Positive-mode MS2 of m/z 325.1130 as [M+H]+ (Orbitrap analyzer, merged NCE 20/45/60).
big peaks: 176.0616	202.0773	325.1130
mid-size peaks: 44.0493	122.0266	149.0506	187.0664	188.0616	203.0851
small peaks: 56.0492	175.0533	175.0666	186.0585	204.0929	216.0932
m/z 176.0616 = C9H7FN3+. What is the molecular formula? C14H17FN4O2S. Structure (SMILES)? CN(CC1CN(c2ncnc3cc(F)ccc23)C1)S(C)(=O)=O.
